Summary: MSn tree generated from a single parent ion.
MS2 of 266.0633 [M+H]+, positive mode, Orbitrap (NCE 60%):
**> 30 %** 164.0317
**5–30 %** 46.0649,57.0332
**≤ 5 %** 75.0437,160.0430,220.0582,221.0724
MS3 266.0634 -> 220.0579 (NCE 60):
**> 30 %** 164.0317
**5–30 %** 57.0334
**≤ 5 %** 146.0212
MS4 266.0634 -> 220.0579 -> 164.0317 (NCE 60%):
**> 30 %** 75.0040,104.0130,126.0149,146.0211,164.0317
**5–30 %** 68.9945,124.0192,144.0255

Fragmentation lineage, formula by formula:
C10H11F3NO4+ -(CH2O2)-> C9H9F3NO2+ -(C3H4O)-> C6H5F3NO+
1. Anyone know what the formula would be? C10H10F3NO4
2. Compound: 2-hydroxy-2-methyl-3-[2-oxo-5-(trifluoromethyl)-1,2-dihydropyridin-1-yl]propanoic acid
3. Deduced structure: O=c1ccc(C(F)(F)F)cn1CC(C)(O)C(=O)O
